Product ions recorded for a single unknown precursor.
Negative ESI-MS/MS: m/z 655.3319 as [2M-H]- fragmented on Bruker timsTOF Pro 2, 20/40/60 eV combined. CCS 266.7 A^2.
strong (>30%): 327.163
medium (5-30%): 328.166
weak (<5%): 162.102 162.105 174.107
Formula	C18H21FN4O
Smiles	C1CC(c2n[nH]c(C3CC3)n2)CCN1C(=O)c1ccc(C)c(F)c1
Name	4-(5-cyclopropyl-1H-1,2,4-triazol-3-yl)-1-(3-fluoro-4-methylbenzoyl)piperidine
